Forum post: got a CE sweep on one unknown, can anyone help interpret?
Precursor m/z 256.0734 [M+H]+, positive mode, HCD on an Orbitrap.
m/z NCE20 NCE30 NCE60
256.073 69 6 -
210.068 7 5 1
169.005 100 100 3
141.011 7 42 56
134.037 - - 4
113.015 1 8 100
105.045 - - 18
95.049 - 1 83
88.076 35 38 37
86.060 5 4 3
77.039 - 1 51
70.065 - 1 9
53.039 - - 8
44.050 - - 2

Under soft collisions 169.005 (C8H6ClO2+) leads; under hard collisions 113.015 (C6H6Cl+) leads.
- What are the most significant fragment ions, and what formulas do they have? 169.005 C8H6ClO2+, 141.011 C7H6ClO+, 113.015 C6H6Cl+, 88.076 C4H10NO+, 77.039 C6H5+
- Composition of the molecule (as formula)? C12H14ClNO3
- Structure, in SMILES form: O=C(O)C(c1ccc(Cl)cc1)N1CCOCC1
